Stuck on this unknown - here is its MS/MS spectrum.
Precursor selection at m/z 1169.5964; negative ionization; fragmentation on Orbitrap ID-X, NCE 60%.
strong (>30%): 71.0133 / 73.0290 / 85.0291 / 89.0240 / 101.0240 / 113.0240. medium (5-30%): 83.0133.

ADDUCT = [M+HCOO]-
FRAGMENTS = 113.0240 C5H5O3-, 101.0240 C4H5O3-, 89.0240 C3H5O3-, 85.0291 C4H5O2-, 71.0133 C3H3O2-
FORMULA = C54H92O24
CLASS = Lipids and lipid-like molecules > Steroids and steroid derivatives > Steroidal glycosides
SMILES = CC(CCC(OC1OC(COC2OC(CO)C(O)C(O)C2O)C(O)C(O)C1O)C(C)(C)O)C1CCC2(C)C3CC=C4C(CCC(OC5OC(COC6OC(CO)C(O)C(O)C6O)C(O)C(O)C5O)C4(C)C)C3(C)C(O)CC12C
NAME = Mogroside IV-A
